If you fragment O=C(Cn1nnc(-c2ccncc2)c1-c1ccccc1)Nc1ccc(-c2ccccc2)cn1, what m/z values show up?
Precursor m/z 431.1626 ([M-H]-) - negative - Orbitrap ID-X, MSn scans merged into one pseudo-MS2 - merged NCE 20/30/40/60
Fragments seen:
high (above 30% of base peak):
90.035 207.092 221.083 431.161
mid (5-30%):
104.050 117.046 118.041 129.046 169.077 204.069 205.077 224.082
